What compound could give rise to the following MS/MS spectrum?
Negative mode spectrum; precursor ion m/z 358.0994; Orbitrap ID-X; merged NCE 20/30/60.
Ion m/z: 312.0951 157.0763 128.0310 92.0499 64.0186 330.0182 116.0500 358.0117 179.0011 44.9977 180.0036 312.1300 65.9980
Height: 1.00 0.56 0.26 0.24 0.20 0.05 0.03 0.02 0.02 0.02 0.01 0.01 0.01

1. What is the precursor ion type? [M+HCOO]-
2. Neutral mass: 313.1027
3. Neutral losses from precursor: CH2O2 (formic acid from the adduct) to 312.0951
4. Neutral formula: C17H13F2N3O
5. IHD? 12
6. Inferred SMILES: Cc1c(C(=O)Nc2cc(F)cc(F)c2)cnn1-c1ccccc1
